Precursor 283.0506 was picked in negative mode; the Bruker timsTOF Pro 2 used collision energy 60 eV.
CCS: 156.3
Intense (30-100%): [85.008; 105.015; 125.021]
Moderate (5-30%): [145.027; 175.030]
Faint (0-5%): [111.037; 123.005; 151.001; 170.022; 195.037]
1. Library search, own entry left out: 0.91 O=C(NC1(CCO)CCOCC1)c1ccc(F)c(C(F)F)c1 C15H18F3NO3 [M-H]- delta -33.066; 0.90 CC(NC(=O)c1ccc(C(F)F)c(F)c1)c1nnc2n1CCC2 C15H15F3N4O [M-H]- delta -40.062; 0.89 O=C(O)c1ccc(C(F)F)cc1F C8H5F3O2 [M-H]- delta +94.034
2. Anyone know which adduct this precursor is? [M-H]-
3. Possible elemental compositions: C10H18ClO5P (-0.6 ppm), C13H8F4N2O (+2.1 ppm), C12H13ClN2O4 (+5.3 ppm), C9H14ClF5O2 (-8.4 ppm); 49 CHNOPSFCl formulas within 10 ppm
4. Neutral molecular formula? C13H8F4N2O
5. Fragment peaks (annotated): 145.027 C7H4F3-; 125.021 C7H3F2-; 105.015 C7H2F-
6. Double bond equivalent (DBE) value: 9
7. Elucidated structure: O=C(Cc1cc(F)c(F)cc1F)Nc1ccncc1F
